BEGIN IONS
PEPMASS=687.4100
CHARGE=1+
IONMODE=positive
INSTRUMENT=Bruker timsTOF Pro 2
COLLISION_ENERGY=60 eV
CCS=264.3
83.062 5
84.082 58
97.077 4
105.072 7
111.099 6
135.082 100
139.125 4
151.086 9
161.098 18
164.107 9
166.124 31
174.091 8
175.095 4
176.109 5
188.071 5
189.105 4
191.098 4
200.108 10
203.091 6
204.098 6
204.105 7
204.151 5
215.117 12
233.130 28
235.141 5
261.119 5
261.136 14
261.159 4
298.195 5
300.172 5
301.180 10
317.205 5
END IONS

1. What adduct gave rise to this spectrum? [2M+H]+
2. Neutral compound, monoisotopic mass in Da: 343.2008
3. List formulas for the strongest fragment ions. 300.172 C17H22N3O2+; 261.136 C13H17N4O2+; 176.109 C11H14NO+; 174.091 C11H12NO+; 166.124 C10H16NO+; 164.107 C10H14NO+; 135.082 C9H11O+; 84.082 C5H10N+
4. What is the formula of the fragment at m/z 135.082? C9H11O+
5. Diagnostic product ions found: 84.082 = tetrahydropyridinium (piperidine type)
6. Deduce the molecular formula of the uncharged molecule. C18H25N5O2
7. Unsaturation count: 9
8. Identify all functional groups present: amide; methoxy; secondary amine; benzene ring; piperidine
9. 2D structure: COc1ccccc1CCN(C)C(=O)c1cn(C2CCNCC2)nn1
